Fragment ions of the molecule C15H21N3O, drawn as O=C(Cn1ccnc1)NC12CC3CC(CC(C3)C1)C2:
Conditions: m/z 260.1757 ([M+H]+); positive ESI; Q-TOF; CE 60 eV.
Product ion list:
m/e  I(rel)  label
67.055  4
69.045  9  C3H5N2+
77.039  35
79.055  44  C6H7+
81.046  2  C4H5N2+
81.071  15  C6H9+
91.055  28
93.071  60  C7H9+
105.070  6
107.086  36  C8H11+
126.067  6  C5H8N3O+
135.117  100  C10H15+
150.128  3  C10H16N+
260.177  4  C15H22N3O+
CCS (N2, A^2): 170.4
